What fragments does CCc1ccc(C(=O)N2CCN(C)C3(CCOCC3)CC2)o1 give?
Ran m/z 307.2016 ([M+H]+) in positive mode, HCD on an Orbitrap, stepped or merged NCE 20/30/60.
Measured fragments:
strong (>30%): 123.0438 [C7H7O2+] 180.1020 [C10H14NO2+]
medium (5-30%): 67.0540 [C5H7+] 81.0697 [C6H9+] 109.0647 [C7H9O+] 166.0863 [C9H12NO2+] 197.1287 [C10H17N2O2+] 209.1288 [C11H17N2O2+] 276.1600 [C16H22NO3+] 307.2020 [C17H27N2O3+]
weak (<5%): 79.0540 [C6H7+] 165.0784 [C9H11NO2+]
